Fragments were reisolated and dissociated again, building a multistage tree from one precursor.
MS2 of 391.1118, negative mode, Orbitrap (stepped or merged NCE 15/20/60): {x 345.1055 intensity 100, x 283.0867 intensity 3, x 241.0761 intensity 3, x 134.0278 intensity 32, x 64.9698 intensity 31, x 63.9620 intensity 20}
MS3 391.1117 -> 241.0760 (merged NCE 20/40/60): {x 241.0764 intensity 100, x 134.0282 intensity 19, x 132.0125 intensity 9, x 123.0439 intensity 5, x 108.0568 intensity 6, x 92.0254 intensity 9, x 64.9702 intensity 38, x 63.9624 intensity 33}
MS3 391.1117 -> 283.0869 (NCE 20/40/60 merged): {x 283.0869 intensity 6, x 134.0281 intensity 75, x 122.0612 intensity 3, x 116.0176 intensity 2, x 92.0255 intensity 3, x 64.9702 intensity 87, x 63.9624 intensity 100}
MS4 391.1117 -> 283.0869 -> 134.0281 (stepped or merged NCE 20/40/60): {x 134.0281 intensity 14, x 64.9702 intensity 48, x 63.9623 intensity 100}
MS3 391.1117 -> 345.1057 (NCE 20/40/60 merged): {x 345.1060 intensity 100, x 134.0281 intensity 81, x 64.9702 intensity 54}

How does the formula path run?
C14H23N4O5S2- -(C5H10O3S)-> C9H13N4O2S-
C14H23N4O5S2- -(C3H8O2S)-> C11H15N4O3S- -(C7H7N3O)-> C4H8NO2S-
C14H23N4O5S2- -(CH2O2)-> C13H21N4O3S2-
1. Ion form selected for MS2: [M+HCOO]-
2. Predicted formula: C13H22N4O3S2
3. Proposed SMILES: C1(CNS(=O)(=O)c2ccc(NCC(C)(O)CSC)nn2)CC1
